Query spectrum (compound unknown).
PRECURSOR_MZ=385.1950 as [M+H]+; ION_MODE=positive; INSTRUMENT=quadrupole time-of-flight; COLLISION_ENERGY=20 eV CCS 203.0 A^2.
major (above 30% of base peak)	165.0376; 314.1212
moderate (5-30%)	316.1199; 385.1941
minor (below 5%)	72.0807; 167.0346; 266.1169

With [M+H]+ as the ion type, we get M = 385.1950 - 1.0073 = 384.1877.
Taking C22H28N2O2S from the 81 candidates at 10 ppm (+1.5 ppm error, RDBE 10).
Proposed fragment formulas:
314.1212 C18H20NO2S+, loss of pyrrolidine (C4H9N)
165.0376 C9H9OS+, loss of C13H20N2O
Likely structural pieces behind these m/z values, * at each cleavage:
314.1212 *C(CNC(=O)c1ccc(CSC)cc1)c1ccc(OC)cc1
165.0376 *C(=O)c1ccc(CSC)cc1
The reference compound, COc1ccc(C(CNC(=O)c2ccc(CSC)cc2)N2CCCC2)cc1, has the formula C22H28N2O2S.
